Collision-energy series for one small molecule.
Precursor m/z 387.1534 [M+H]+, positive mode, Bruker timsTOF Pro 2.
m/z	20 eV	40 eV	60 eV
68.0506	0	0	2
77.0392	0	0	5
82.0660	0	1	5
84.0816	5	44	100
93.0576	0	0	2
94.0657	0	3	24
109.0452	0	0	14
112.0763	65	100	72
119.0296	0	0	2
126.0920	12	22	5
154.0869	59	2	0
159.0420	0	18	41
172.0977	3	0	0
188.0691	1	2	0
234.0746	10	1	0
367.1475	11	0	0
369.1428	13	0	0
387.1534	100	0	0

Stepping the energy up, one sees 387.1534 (C18H22F3N2O4+) lose its lead to 84.0816 (C5H10N+).
{"formula": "C18H21F3N2O4", "smiles": "CC(=O)N1CCC(C(=O)N(CC(=O)O)Cc2ccc(C(F)(F)F)cc2)CC1"}
